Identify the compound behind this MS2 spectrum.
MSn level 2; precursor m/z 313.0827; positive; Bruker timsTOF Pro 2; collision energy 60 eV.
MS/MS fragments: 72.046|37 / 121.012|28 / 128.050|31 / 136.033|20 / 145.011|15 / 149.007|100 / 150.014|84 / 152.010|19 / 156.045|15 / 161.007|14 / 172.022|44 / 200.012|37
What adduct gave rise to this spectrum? [M+H]+. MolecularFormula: C14H14F2N2O2S. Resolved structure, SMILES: O=C(Cc1nc(-c2ccccc2OC(F)F)cs1)N(C)C.
